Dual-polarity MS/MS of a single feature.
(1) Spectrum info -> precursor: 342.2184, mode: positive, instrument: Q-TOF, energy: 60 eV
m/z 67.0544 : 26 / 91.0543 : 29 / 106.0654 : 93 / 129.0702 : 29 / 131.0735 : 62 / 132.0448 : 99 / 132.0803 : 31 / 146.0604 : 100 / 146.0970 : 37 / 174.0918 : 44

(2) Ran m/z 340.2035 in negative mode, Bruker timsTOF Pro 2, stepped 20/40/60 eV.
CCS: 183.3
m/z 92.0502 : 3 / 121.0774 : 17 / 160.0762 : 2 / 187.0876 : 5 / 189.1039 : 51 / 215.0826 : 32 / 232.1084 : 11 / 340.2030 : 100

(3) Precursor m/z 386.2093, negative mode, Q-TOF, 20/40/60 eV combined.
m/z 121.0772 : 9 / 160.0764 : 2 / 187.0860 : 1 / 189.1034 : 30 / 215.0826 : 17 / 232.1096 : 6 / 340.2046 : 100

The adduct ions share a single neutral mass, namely 341.2111 from 342.2184 as [M+H]+; 341.2108 from 340.2035 as [M-H]-; 341.2111 from 386.2093 as [M+HCOO]-.
{"formula": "C20H27N3O2", "fragments": "from the [M+H]+ precursor, 174.0918 C11H12NO+, 146.0604 C9H8NO+, 132.0448 C8H6NO+, 131.0735 C9H9N+, 106.0654 C7H8N+", "smiles": "O=C(NCCC1=CCCCC1)NCc1cccc(NC(=O)C2CC2)c1"}
